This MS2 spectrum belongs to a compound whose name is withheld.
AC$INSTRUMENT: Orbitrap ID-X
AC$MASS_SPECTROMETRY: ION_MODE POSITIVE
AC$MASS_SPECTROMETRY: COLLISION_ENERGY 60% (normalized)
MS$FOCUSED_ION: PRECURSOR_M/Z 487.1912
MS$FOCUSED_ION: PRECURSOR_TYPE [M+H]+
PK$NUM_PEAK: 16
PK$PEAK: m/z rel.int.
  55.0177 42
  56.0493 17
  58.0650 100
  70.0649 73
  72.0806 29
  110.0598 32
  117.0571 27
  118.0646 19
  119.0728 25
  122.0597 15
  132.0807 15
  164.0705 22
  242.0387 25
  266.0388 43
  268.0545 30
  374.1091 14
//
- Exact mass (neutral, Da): 486.1838
- The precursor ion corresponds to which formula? C26H27N6O2S+
- Main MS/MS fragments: 266.0388 C14H8N3OS+; 70.0649 C4H8N+; 58.0650 C3H8N+
- Formula: C26H26N6O2S
- Which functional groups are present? amide; tertiary amine; aniline nitrogen; benzene ring; piperazine; thiophene; pyrimidine
- Putative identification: Olmutinib
- Elucidated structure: C=CC(=O)Nc1cccc(Oc2nc(Nc3ccc(N4CCN(C)CC4)cc3)nc3ccsc23)c1
